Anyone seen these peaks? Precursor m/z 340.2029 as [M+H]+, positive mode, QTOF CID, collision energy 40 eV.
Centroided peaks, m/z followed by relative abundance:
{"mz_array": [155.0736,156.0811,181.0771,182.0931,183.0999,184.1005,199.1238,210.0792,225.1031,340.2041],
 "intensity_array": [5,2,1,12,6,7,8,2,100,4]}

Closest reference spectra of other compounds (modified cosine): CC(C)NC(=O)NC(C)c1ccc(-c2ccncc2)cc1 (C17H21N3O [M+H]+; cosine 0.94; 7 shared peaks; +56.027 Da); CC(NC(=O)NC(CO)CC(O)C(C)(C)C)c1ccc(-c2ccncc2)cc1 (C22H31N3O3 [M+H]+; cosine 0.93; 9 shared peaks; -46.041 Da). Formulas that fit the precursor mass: C20H25N3O2 (+2.8 ppm), C15H26ClN7 (+5.3 ppm), C15H31FNO4P (-5.5 ppm), C17H29N3O2S (-7.1 ppm), C25H25N (-9.1 ppm); 29 CHNOPSFCl formulas within 10 ppm. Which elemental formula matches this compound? C20H25N3O2. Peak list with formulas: 225.1031 C14H13N2O+, 199.1238 C13H15N2+, 184.1005 C12H12N2+, 155.0736 C11H9N+. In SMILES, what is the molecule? CC(NC(=O)NC1CCCCC1O)c1ccc(-c2ccncc2)cc1. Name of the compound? 3-(2-hydroxycyclohexyl)-1-{1-[4-(pyridin-4-yl)phenyl]ethyl}urea.
